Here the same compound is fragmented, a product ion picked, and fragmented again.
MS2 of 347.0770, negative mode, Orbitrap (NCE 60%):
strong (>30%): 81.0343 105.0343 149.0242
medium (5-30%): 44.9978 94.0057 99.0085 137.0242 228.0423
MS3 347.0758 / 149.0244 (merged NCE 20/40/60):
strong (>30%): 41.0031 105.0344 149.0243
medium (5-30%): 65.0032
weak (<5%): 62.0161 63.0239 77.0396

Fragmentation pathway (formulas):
C17H15O8-, minus C9H10O5 gives C8H5O3-
1. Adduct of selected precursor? [M-H]-
2. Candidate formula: C17H16O8
3. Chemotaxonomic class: Diphenylethers
4. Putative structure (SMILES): c1(Oc2c(OC)cc(O)cc2C(=O)O)cc(C)cc(O)c1C(=O)OC
